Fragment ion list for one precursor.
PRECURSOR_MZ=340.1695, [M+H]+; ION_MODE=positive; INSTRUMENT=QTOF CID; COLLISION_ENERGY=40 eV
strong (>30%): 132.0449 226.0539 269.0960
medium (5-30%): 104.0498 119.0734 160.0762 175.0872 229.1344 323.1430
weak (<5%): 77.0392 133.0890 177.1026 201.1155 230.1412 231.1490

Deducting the [M+H]+ adduct from the precursor gives 340.1695 - 1.0073 = 339.1622 Da.
Elemental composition C16H25N3O3S (+1.7 ppm, RDBE 6), picked from 41 formulas within 10 ppm.
Taking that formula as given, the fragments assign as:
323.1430 C16H23N2O3S+, loss of ammonia (H3N)
269.0960 C12H17N2O3S+, loss of C4H9N
229.1344 C14H17N2O+, loss of C2H9NO2S
226.0539 C10H12NO3S+, loss of C6H14N2
175.0872 C10H11N2O+, loss of C6H15NO2S
160.0762 C10H10NO+, loss of C6H16N2O2S
132.0449 C8H6NO+, loss of C8H20N2O2S
119.0734 C8H9N+, loss of C8H17N2O3S
104.0498 C7H6N+, loss of C9H20N2O3S
Conclusion: N-{[4-(3,3-dimethylpiperazine-1-carbonyl)phenyl]methyl}ethane-1-sulfonamide, C16H25N3O3S, CCS(=O)(=O)NCc1ccc(C(=O)N2CCNC(C)(C)C2)cc1.
